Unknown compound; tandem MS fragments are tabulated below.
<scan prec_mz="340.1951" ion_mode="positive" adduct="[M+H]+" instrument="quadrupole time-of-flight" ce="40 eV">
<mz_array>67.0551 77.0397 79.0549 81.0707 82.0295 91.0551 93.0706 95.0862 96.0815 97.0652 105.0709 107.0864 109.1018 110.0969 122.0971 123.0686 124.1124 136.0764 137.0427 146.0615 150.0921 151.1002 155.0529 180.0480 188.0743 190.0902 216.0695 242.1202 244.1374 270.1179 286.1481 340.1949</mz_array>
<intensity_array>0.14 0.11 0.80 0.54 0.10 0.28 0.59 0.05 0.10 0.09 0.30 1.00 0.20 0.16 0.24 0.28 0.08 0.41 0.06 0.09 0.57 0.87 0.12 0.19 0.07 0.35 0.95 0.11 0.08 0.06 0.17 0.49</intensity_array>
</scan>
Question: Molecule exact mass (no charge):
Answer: 339.1868
Question: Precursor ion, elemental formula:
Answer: C18H30NO3S+
Question: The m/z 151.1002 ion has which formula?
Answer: C9H13NO+
Question: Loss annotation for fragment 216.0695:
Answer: C9H16
Question: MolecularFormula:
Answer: C18H29NO3S
Question: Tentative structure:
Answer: O=C(C(C1CCC1)C1CCC1)N1CCCC2(CCS(=O)(=O)C2)C1
